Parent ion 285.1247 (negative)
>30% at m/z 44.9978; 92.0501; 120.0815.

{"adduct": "[M+HCOO]-", "neutral_mass": "240.1263", "candidate_formulas": "C7H18ClFN6 (-0.2 ppm), C15H16N2O (+1.0 ppm), C7H20N4O3S (+3.7 ppm), C12H17FN2O2 (-3.8 ppm)", "formula": "C15H16N2O", "precursor_ion": "C16H17N2O3-", "fragments": "120.0815 C8H10N-, 92.0501 C6H6N-", "class": "Benzene and substituted derivatives / N-phenylureas", "groups": "urea; benzene ring", "name": "INH14", "smiles": "CCc1ccc(NC(=O)Nc2ccccc2)cc1", "instrument": "Orbitrap ID-X", "collision_energy": "NCE 60"}
